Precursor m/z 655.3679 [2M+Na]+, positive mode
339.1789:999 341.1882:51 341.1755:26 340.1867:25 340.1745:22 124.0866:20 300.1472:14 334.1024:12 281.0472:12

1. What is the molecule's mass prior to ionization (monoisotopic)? 316.1899
2. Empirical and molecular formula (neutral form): C17H24N4O2
3. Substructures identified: amide; methoxy; benzene ring
4. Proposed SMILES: CCC(NC(=O)CC(C)c1cccc(OC)c1)c1nc(C)n[nH]1
5. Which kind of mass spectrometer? Bruker timsTOF Pro 2
6. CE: 60 eV
7. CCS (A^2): 247.0
